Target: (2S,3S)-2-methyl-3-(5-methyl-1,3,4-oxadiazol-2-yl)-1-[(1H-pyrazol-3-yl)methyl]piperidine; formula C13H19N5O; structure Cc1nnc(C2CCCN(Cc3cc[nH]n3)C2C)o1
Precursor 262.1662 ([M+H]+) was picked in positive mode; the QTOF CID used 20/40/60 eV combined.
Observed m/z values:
MZ | int
---: | ---:
81.0455 | 23
138.1036 | 7
139.0877 | 61
140.1188 | 3
165.1032 | 5
182.1295 | 27
262.1666 | 100
